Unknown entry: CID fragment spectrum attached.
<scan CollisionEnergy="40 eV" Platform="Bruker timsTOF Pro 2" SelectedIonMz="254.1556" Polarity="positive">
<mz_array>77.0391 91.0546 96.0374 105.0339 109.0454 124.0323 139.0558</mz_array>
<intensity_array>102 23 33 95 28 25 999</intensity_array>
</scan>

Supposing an [M+H]+ ion, M works out to 254.1556 - 1.0073 = 253.1483 Da.
Mass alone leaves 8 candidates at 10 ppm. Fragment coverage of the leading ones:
C7H20FN7S -0.7 ppm, 86%
C14H20FNO2 +2.0 ppm, 100%
C9H21ClFN5 +5.4 ppm, 86%
C17H19NO +6.6 ppm, 95%
C7H17F2N7O +8.1 ppm, 83%
Alternative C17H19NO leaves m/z 96.0374 unexplained; C14H20FNO2 annotates it as C6H5F+.
C14H20FNO2 (+2.0 ppm, RDBE 5) gives the best fit to the product ions.
Main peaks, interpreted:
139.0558 C8H8FO+, loss of C6H13NO
105.0339 C7H5O+, loss of C7H16FNO
96.0374 C6H5F+, loss of C8H16NO2
77.0391 C6H5+, loss of C8H16FNO2; phenyl
Structural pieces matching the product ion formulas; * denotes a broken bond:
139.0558 *Cc1ccc(OC)c(F)c1
105.0339 *c1ccc(OC)c(*)c1
96.0374 *c1ccc(*)c(F)c1
Formula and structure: C14H20FNO2; COc1ccc(CNC2CCCCC2O)cc1F
